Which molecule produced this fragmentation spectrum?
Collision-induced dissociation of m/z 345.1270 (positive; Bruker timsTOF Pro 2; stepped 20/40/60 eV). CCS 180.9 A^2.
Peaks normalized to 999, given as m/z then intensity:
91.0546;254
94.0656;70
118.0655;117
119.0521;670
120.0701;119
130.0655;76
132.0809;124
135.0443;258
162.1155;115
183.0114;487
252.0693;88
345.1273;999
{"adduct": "[M+H]+", "precursor_ion": "C18H21N2O3S+", "diagnostic_ions": "91.0546 = benzyl/tropylium", "formula": "C18H20N2O3S", "groups": "aniline nitrogen; sulfonamide; benzene ring; pyrrolidine", "smiles": "O=S(=O)(c1ccc2c(c1)CCO2)N1CCC(Nc2ccccc2)C1"}
